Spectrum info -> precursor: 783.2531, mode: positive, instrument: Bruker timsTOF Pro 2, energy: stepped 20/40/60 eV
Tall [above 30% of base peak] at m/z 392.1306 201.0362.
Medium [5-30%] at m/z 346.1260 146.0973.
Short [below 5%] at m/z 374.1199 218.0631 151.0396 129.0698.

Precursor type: [2M+H]+. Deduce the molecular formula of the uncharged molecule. C20H19F2NO5. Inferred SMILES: COc1cc(C(=O)N2C(C(=O)O)CCC2c2ccccc2)ccc1OC(F)F. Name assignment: (5S)-1-[4-(difluoromethoxy)-3-methoxybenzoyl]-5-phenylpyrrolidine-2-carboxylic acid.
